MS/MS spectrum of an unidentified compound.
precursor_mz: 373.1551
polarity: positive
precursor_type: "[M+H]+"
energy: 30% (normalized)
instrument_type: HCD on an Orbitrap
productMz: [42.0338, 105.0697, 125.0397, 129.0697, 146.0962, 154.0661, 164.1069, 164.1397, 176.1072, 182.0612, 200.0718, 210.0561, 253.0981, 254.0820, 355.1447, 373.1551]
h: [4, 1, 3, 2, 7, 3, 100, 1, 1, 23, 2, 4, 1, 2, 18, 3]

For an [M+H]+ ion, the uncharged species has mass 373.1551 - 1.0073 = 372.1478 Da.
formula_candidates=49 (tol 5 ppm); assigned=C20H21FN2O4; error=-1.9 ppm; rdbe=11
Major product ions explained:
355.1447 C20H20FN2O3+, loss of water (H2O)
210.0561 C10H9FNO3+, loss of C10H13NO
182.0612 C9H9FNO2+, loss of C11H13NO2
164.1069 C10H14NO+, loss of C10H8FNO3
146.0962 C10H12N+, loss of C10H10FNO4
42.0338 C2H4N+, loss of C18H18FNO4
These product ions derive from c1ccccc1C1CN(C(=O)CNC(=O)COc2ccc(F)cc2)CCO1, molecular formula C20H21FN2O4.
